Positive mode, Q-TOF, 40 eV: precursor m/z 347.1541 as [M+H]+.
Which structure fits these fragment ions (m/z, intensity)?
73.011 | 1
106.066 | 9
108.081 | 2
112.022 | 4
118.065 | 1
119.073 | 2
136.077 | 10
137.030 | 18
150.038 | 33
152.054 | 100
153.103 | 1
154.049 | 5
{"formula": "C17H22N4O2S", "smiles": "c1(C)ccc(CNC(=O)NC(c2ncc(C)s2)C2CC2)c(OC)n1"}
